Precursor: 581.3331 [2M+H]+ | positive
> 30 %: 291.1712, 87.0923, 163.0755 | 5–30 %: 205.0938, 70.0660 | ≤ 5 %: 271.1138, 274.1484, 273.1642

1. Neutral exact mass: 290.1630
2. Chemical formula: C16H22N2O3
3. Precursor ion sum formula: C32H45N4O6+
4. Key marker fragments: 70.0660 = pyrrolinium (proline/pyrrolidine immonium)
5. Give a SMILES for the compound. C1COc2ccc(CCC(=O)N3CCC(N)C3)cc2OC1
6. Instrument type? Bruker timsTOF Pro 2
7. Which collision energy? 60 eV
8. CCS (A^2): 227.8
